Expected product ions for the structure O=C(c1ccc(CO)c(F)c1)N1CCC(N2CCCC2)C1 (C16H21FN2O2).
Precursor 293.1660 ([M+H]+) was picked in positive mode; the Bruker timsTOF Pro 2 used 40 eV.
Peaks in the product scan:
m/e | Abundance | Ion
----- | ----- | -----
153.0352 | 100.0 | C8H6FO2+
222.0927 | 16.0 | C12H13FNO2+
107.0293 | 15.8 | C7H4F+
112.0997 | 4.8 | C6H12N2+
265.1345 | 4.5 | C14H18FN2O2+
97.0449 | 3.8 | C6H6F+
196.0765 | 3.7 | C10H11FNO2+
125.0403 | 3.5 | C7H6FO+
Collision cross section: 169.5
